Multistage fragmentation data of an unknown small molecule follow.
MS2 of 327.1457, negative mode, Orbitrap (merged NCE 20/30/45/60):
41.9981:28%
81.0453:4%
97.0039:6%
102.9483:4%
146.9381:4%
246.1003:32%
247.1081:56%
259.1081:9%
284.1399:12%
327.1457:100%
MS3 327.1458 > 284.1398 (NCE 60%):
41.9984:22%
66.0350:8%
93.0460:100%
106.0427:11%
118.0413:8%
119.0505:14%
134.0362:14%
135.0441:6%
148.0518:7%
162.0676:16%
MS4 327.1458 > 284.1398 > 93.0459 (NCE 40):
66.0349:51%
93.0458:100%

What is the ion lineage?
C17H19N4O3- -(CHNO)-> C16H18N3O2- -(C11H13NO2)-> C5H5N2-
1. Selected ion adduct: [M-H]-
2. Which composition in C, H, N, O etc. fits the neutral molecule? C17H20N4O3
3. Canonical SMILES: c1ccc(OC)cc1CCCN1C(=O)NC(Cc2cnc[nH]2)C1=O
